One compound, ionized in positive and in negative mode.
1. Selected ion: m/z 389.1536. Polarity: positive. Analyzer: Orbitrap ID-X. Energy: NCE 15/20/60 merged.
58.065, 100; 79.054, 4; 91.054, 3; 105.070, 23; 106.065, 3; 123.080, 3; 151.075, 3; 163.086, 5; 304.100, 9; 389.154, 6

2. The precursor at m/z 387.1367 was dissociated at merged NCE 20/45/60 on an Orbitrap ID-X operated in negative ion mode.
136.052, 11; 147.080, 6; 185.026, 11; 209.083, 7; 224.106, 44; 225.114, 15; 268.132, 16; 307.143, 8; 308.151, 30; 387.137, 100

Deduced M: 388.1463 from 389.1536 as [M+H]+; 388.1440 from 387.1367 as [M-H]-.
{"formula": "C20H24N2O4S", "fragments": "from the [M-H]- precursor, 185.026 C8H9O3S-", "smiles": "COc1c(C)cc(S(=O)(=O)Nc2ccc(CC(=O)NC3CC3)cc2)cc1C"}
